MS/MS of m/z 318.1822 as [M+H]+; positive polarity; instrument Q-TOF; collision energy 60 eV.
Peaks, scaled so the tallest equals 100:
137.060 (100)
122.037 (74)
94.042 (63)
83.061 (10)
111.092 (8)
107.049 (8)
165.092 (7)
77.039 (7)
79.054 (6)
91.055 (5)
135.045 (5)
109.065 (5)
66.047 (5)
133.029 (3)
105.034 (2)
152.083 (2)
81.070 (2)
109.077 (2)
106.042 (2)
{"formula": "C17H23N3O3", "groups": "amide; methoxy; benzene ring; pyrazole", "name": "N-[(3-ethoxy-4-methoxyphenyl)methyl]-3-ethyl-1-methyl-1H-pyrazole-5-carboxamide", "smiles": "CCOc1cc(CNC(=O)c2cc(CC)nn2C)ccc1OC"}
